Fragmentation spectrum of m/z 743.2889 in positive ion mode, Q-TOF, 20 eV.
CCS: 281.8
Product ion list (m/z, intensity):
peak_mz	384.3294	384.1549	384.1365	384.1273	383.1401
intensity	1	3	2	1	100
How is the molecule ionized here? [2M+Na]+. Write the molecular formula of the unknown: C19H24N2O3S. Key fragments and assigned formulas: 383.1401 C19H24N2NaO3S+.
